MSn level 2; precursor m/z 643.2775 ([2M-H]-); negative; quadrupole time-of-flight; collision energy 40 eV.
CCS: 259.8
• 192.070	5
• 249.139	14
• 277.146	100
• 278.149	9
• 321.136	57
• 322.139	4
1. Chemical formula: C18H18N4O2
2. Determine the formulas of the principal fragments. 321.136 C18H17N4O2-; 277.146 C17H17N4-
3. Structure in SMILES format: CC(C)(C)n1cc(C=Cc2cc(C(=O)O)c3ccccc3n2)nn1
